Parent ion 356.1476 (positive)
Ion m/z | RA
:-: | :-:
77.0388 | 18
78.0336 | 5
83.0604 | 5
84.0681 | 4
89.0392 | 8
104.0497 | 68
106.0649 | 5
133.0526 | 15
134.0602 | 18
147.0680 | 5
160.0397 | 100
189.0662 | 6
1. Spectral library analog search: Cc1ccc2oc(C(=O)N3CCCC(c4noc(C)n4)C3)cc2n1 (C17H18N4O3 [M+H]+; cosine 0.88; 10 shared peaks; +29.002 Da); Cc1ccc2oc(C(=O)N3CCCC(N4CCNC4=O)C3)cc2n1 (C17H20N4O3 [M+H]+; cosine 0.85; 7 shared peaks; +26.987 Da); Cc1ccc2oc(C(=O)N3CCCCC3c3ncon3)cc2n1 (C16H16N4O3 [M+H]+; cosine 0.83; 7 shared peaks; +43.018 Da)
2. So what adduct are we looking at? [M+H]+
3. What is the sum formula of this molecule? C16H17N7O3
4. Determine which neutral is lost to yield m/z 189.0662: C6H9N5O
5. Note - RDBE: 12
6. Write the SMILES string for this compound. Cc1ccc2oc(C(=O)N3CCN(C(=O)Cn4cnnn4)CC3)cc2n1
7. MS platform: Bruker timsTOF Pro 2
8. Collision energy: 60 eV
9. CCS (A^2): 173.4
